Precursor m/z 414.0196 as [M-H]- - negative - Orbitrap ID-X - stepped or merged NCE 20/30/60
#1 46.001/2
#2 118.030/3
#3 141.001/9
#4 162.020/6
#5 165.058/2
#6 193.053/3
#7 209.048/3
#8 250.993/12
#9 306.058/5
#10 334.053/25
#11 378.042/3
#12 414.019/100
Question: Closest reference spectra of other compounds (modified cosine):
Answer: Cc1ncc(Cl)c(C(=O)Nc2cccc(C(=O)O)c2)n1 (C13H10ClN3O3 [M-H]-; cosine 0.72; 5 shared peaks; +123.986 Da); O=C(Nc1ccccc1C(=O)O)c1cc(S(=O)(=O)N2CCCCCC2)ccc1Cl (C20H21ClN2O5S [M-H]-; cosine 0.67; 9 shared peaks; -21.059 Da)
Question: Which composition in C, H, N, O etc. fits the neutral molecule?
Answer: C20H14ClNO5S
Question: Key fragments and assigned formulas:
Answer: 334.053 C19H12NO3S-, 306.058 C18H12NO2S-, 250.993 C12H8ClO2S-, 162.020 C8H4NO3-, 141.001 C6H5O2S-
Question: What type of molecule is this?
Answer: Benzenoids > Benzene and substituted derivatives > Anilides
Question: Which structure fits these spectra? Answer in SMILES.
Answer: O=C(Nc1ccccc1C(=O)O)c1cc(S(=O)(=O)c2ccccc2)ccc1Cl
